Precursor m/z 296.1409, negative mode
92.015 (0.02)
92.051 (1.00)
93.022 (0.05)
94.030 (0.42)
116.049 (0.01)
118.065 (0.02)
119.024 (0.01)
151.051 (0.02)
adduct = [M-H]-
neutral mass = 297.1477
candidate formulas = C17H19N3O2 (+1.5 ppm), C11H25Cl2N5 (-1.8 ppm), C9H24ClN7S (-7.0 ppm); 23 CHNOPSFCl formulas within 10 ppm
formula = C17H19N3O2
fragments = 94.030 C5H4NO-; 93.022 C5H3NO-; 92.051 C6H6N-
smiles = O=C(c1cccnc1O)N1CCCC(Nc2ccccc2)C1
instrument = Bruker timsTOF Pro 2
collision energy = 60 eV
ccs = 172.1
